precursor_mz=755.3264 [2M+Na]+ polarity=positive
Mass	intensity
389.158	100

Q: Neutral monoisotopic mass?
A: 366.1667
Q: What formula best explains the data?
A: C18H21F3N4O
Q: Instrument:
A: Bruker timsTOF Pro 2
Q: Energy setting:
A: 20/40/60 eV combined
Q: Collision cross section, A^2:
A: 266.6
